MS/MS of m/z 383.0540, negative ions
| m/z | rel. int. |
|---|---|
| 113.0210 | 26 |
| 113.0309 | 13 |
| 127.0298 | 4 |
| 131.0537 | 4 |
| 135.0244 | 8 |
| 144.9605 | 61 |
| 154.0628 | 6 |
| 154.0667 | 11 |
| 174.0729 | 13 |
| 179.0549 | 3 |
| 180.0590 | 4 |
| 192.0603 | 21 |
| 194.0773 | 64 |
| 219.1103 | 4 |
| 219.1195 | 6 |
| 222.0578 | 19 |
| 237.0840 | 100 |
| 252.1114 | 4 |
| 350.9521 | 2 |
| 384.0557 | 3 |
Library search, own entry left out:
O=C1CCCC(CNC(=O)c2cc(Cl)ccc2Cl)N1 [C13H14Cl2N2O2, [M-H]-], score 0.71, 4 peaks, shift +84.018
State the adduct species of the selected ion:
[M-H]-
Which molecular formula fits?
C18H16Cl2F2N2O
Ion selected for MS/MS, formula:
C18H15Cl2F2N2O-
Can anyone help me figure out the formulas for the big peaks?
154.0628 C9H8F2-; 113.0210 C6H3F2-
Rings/DBs:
10
Which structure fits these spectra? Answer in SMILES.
CN1CCC(NC(=O)c2ccc(Cl)cc2Cl)C1c1ccc(F)c(F)c1
Instrument:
Bruker timsTOF Pro 2
Which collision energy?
40 eV
Collision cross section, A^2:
186.6
